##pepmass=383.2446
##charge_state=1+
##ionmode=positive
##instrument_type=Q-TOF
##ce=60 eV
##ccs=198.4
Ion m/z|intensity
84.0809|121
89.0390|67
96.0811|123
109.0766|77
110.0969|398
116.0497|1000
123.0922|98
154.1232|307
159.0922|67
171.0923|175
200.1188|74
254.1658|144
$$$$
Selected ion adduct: [M+H]+. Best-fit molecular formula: C22H30N4O2. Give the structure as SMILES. N#Cc1ccc(CN2CCN(C3CCCN(C4CCOCC4)C3=O)CC2)cc1.
